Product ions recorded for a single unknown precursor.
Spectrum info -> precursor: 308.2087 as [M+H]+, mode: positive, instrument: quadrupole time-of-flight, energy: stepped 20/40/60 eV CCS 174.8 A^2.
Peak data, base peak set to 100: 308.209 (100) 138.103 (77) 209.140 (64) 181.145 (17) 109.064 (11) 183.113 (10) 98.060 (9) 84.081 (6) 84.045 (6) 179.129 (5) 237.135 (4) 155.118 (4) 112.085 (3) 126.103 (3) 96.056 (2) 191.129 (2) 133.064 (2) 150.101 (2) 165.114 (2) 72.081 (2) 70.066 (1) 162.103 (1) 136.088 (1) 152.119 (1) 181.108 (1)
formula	C15H25N5O2
smiles	CCCc1n[nH]c(C2CN(CC(=O)N3CCCC3)CCO2)n1
